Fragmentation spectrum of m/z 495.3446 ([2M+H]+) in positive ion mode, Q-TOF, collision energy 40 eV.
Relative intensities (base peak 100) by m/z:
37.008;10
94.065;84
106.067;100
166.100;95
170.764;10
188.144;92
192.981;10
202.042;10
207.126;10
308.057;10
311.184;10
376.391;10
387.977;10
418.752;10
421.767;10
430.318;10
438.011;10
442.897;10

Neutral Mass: 247.1685
Formula: C14H21N3O
Fragments: 188.144 C13H18N+, 106.067 C7H8N+, 94.065 C6H8N+
Smiles: c1cc(CNC(N)=O)ccc1NC1CCCCC1
